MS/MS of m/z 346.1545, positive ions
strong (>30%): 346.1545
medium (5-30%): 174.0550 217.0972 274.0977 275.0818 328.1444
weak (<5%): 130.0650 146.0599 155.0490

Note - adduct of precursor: [M+H]+
Formula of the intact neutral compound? C21H19N3O2
Interpreted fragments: 328.1444 C21H18N3O+, 275.0818 C17H11N2O2+, 274.0977 C17H12N3O+, 217.0972 C12H13N2O2+, 174.0550 C10H8NO2+, 146.0599 C9H8NO+
NEUTRAL_LOSSES: H2O (water) to 328.1444
Translate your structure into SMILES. CCC1COC(c2ccccc2NC(=O)c2ccc3ccccc3n2)=N1
Instrument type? Orbitrap ID-X
Which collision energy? NCE 20
